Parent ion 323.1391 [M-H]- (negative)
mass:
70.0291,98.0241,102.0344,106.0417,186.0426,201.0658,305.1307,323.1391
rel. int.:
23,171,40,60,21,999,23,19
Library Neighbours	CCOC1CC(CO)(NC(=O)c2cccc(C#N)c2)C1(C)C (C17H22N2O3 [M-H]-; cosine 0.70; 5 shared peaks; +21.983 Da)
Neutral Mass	324.1474
Formula	C19H20N2O3
Fragments	201.0658 C11H9N2O2-; 106.0417 C7H6O-; 102.0344 C7H4N-; 98.0241 C4H4NO2-
Smiles	COc1ccc(CC(C)(O)CNC(=O)c2cccc(C#N)c2)cc1
Instrument	Orbitrap ID-X
Collision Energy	NCE 30%
